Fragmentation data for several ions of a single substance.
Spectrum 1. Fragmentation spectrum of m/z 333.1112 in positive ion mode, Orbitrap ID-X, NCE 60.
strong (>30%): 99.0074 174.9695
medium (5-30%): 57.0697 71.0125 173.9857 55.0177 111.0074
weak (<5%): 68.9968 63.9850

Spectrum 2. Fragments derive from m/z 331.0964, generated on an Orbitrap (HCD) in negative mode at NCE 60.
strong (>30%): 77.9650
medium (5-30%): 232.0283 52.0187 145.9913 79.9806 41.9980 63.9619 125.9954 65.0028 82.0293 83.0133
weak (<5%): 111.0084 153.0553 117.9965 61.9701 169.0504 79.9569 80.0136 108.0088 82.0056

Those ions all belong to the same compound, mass 332.1039 from 333.1112 as [M+H]+, 332.1037 from 331.0964 as [M-H]-.
Q: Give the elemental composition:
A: C13H20N2O6S
Q: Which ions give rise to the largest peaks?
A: from the [M+H]+ precursor, 174.9695 C5H3O5S+, 173.9857 C5H4NO4S+, 71.0125 C3H3O2+, 57.0697 C4H9+, 55.0177 C3H3O+
Q: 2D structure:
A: CCCCNC(=O)NS(=O)(=O)c1ccc(C(=O)OC(C)C)o1
Q: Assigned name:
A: isopropyl 5-({[(butylamino)carbonyl]amino}sulfonyl)-2-furoate
